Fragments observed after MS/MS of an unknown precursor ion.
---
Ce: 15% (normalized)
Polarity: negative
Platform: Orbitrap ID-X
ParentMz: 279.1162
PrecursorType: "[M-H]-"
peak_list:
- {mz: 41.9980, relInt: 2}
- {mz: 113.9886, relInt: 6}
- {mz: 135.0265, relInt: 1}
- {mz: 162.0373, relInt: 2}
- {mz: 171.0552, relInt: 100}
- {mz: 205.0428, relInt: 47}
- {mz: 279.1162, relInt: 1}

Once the [M-H]- adduct is accounted for, M = 279.1162 + 1.0073 = 280.1235 Da.
Candidate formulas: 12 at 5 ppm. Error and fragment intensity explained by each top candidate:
C7H17FN8OS +1.7 ppm, 100%
C14H20N2O2S -3.8 ppm, 100%
C14H17FN2O3 +4.1 ppm, 65%
Coverage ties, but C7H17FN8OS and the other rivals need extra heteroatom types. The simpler C14H20N2O2S is right (-3.8 ppm; RDBE 6).
Annotated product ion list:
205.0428 C10H9N2OS-, loss of C4H10O
113.9886 C3H2N2OS-, loss of C11H17O
Cleavage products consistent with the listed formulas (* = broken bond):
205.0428 *C(=O)NC(Cc1ccccc1)C(N)=S
113.9886 *C(=O)NC(*)C(N)=S
The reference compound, CC(C)(C)OC(=O)NC(Cc1ccccc1)C(N)=S, has the formula C14H20N2O2S.
Exact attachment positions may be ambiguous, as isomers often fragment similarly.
